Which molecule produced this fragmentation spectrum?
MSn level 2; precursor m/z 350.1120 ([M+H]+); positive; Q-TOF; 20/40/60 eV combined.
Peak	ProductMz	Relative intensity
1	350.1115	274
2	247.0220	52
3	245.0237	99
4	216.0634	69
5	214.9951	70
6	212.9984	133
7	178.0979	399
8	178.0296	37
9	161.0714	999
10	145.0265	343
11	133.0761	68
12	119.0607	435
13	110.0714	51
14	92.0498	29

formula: C17H14F3N3O2
smiles: O=C(Cc1cc(F)c(F)cc1F)NCCn1c(=O)[nH]c2ccccc21
